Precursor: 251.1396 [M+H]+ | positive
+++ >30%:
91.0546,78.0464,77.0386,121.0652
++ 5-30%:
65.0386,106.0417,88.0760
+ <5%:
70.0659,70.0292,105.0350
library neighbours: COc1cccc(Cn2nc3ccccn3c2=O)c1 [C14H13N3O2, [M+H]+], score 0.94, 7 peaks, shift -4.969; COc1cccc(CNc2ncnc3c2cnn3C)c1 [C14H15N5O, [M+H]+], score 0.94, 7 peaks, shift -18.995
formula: C13H18N2O3
fragments: 121.0652 C8H9O+; 106.0417 C7H6O+; 91.0546 C7H7+; 88.0760 C4H10NO+; 78.0464 C6H6+; 77.0386 C6H5+; 70.0659 C4H8N+; 65.0386 C5H5+
groups: methoxy; urea; benzene ring; morpholine
smiles: COc1cccc(CNC(=O)N2CCOCC2)c1
instrument: Bruker timsTOF Pro 2
collision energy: 60 eV
ccs: 157.9
